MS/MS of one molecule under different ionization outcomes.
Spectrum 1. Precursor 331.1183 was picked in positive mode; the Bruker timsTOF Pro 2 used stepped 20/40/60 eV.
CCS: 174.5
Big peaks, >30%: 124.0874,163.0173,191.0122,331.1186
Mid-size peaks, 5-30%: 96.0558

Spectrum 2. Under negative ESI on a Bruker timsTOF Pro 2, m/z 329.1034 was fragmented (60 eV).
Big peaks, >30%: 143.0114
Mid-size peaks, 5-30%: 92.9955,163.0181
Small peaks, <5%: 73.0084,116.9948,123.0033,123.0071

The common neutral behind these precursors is 330.1110 from 331.1183 as [M+H]+; 330.1107 from 329.1034 as [M-H]-.
- what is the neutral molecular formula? C14H14F4N4O
- Fragment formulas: from the [M-H]- precursor, 163.0181 C7H3F4-, 143.0114 C7H2F3-
- Identify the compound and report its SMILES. Cc1nc(CCCNC(=O)c2cccc(C(F)(F)F)c2F)n[nH]1
